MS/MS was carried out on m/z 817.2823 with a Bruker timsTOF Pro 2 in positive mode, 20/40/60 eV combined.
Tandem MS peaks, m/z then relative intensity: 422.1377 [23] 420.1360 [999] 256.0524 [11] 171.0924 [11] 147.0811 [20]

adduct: [2M+Na]+
formula: C21H23N3O3S
smiles: CC(NS(=O)(=O)CCc1ccc2c(c1)CCO2)c1ccccc1-n1cccn1
